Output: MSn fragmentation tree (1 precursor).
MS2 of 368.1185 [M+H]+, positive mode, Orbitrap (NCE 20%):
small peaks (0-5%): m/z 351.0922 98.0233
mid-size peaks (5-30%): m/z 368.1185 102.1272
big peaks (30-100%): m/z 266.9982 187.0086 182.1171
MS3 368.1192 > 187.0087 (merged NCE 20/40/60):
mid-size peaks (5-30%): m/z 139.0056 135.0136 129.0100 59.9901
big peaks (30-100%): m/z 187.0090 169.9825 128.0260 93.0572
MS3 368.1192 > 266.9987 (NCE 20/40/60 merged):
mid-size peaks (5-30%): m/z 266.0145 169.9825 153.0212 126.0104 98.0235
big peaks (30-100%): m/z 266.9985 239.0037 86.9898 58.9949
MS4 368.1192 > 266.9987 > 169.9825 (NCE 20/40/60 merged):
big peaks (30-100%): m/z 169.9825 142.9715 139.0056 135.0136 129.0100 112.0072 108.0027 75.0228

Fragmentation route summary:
C17H23ClN3O2S+ -(C10H15NO2)-> C7H8ClN2S+
C17H23ClN3O2S+ -(C6H15N)-> C11H8ClN2O2S+ -(C4H3NO2)-> C7H5ClNS+
FORMULA	C17H22ClN3O2S
SMILES	CCCCCCNC(=O)CC1SC(Nc2ccc(Cl)cc2)=NC1=O
